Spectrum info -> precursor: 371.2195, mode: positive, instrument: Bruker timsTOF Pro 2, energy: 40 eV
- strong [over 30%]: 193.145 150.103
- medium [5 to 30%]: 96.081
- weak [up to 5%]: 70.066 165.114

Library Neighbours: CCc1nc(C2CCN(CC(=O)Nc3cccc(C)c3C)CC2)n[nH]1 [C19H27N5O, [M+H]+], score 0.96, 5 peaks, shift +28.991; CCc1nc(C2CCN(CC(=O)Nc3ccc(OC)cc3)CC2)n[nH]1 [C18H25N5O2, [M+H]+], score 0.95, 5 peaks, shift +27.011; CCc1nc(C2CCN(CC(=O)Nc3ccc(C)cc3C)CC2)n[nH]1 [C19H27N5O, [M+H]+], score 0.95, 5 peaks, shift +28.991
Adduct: [M+H]+
Formula: C19H26N6O2
Precursor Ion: C19H27N6O2+
Fragments: 193.145 C10H17N4+, 150.103 C8H12N3+, 96.081 C6H10N+, 70.066 C4H8N+
Smiles: CCc1nc(C2CCN(CC(=O)Nc3ccc(NC(C)=O)cc3)CC2)n[nH]1
Name: N-(4-acetamidophenyl)-2-[4-(5-ethyl-1H-1,2,4-triazol-3-yl)piperidin-1-yl]acetamide
